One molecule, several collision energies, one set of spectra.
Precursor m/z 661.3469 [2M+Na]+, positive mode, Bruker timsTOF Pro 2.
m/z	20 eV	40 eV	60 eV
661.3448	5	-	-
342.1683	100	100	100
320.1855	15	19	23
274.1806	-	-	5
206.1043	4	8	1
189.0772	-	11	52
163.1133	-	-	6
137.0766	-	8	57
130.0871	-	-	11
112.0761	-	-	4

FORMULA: C18H25NO4
SMILES: CC(C)COc1ccc(CC(=O)N2CCC(C)(C(=O)O)C2)cc1
NAME: 3-methyl-1-{2-[4-(2-methylpropoxy)phenyl]acetyl}pyrrolidine-3-carboxylic acid
